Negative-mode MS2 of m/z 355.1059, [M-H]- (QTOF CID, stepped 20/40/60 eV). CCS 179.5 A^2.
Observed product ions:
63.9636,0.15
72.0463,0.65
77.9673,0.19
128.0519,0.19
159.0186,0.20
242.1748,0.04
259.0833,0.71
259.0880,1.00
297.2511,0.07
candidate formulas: C12H19F3N4O3S (+0.5 ppm), C13H21FO10 (+3.7 ppm), C13H18FN6O3P (-8.5 ppm), C16H30Cl2S2 (-9.6 ppm); 99 CHNOPSFCl formulas within 10 ppm
formula: C12H19F3N4O3S
fragments: 259.0880 C9H15N4O3S-; 128.0519 C6H7FNO-; 72.0463 C3H6NO-
smiles: Cc1nc(S(=O)(=O)NCCC(=O)N(C)CCC(F)(F)F)cn1C
